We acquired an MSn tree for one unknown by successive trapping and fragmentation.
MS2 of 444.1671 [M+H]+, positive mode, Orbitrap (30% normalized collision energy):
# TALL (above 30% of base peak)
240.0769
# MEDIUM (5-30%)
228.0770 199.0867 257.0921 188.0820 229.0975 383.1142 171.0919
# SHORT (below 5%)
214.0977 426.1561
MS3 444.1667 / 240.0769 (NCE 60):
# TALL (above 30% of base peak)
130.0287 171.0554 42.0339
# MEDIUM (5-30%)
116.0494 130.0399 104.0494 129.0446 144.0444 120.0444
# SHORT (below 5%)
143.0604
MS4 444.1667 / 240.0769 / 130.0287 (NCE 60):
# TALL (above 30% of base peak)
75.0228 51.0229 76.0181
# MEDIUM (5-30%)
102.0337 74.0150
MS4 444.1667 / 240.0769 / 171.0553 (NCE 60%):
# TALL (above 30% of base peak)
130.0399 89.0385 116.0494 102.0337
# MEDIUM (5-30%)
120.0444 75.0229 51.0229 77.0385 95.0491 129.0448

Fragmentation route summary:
C24H22N5O4+, minus C11H12N2O2 gives C13H10N3O2+, minus C5H6N2O gives C8H4NO+
C24H22N5O4+, minus C11H12N2O2 gives C13H10N3O2+, minus C3H3NO gives C10H7N2O+
{"formula": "C24H21N5O4", "class": "Organoheterocyclic compounds > Diazanaphthalenes > Benzodiazines", "np_class": "Alkaloids > Anthranilic acid alkaloids", "smiles": "CC1NC2N(C1=O)c1ccccc1C21CC2C(=O)N(C)C(O1)c1nc3ccccc3c(=O)n12", "name": "Cottoquinazoline F"}
